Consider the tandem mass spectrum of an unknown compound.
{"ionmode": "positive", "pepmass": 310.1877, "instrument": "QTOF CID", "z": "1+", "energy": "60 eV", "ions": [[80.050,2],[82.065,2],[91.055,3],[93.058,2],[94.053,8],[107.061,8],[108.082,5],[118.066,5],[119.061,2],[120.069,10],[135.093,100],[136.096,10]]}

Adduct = [M+H]+
Neutral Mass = 309.1801
Precursor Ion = C14H24N5O3+
Fragments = 135.093 C8H11N2+, 120.069 C7H8N2+, 118.066 C8H8N+, 107.061 C6H7N2+, 94.053 C5H6N2+
Formula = C14H23N5O3
Groups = urea, carbamate, imidazole
Smiles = CCOC(=O)NCCNC(=O)NCc1cn2c(n1)CCCC2
